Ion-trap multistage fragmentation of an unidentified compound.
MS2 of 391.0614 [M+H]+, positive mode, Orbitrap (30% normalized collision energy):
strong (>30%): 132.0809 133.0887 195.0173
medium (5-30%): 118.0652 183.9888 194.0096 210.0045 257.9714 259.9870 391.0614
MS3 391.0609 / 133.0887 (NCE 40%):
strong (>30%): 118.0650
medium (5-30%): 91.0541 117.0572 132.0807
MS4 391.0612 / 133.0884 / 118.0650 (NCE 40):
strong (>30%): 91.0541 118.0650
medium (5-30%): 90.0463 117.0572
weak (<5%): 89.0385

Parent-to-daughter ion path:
C18H19N2O2S3+, minus C9H8NO2S3 gives C9H11N+, minus CH3 gives C8H8N+
formula	C18H18N2O2S3
smiles	c1(-c2cc(S(=O)(=O)N3c4ccccc4CC3C)c(C)s2)nc(C)cs1
